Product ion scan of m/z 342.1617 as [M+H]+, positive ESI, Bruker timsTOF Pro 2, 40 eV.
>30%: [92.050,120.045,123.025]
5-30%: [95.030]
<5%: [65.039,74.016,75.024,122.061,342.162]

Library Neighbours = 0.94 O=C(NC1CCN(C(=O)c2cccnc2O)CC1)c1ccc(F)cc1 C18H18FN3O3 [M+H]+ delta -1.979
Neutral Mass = 341.1540
Candidate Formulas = C19H20FN3O2 (+1.4 ppm), C11H25ClFN7S (-6.0 ppm), C14H23N5O3S (+6.6 ppm), C14H18F3N7 (-9.2 ppm); 44 CHNOPSFCl formulas within 10 ppm
Formula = C19H20FN3O2
Groups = amide, benzene ring, pyridine, aryl fluoride
Smiles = Cc1cncc(C(=O)N2CCCN(C(=O)c3cccc(F)c3)CC2)c1
